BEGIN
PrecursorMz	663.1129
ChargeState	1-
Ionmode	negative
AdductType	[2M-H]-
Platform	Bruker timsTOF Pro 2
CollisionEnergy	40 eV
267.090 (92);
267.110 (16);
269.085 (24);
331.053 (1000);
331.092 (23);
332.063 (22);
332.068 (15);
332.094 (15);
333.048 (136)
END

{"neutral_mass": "332.0598", "formula": "C13H17ClN2O4S", "smiles": "NS(=O)(=O)c1ccc(C(=O)NCC2CCCOC2)cc1Cl"}
